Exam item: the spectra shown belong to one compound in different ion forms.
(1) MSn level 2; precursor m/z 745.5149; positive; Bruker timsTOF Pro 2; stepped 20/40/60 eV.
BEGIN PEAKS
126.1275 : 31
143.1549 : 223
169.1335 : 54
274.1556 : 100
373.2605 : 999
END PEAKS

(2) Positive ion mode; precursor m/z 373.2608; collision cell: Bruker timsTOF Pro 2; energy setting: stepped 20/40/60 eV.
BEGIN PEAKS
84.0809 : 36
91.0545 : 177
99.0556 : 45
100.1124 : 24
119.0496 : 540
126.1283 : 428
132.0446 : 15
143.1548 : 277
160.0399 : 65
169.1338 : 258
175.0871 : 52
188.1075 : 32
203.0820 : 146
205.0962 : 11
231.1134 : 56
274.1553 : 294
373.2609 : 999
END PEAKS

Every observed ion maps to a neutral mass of 372.2538 from 745.5149 as [2M+H]+; 372.2535 from 373.2608 as [M+H]+.
Q: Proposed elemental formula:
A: C21H32N4O2
Q: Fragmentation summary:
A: from the [2M+H]+ precursor, 373.2605 C21H33N4O2+; 274.1556 C15H20N3O2+; 169.1335 C9H17N2O+; 143.1549 C8H19N2+; 126.1275 C8H16N+
Q: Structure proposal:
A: N1(C(=O)c2cccc(CNC(=O)NCCN3CCC(C)CC3)c2)CCCC1
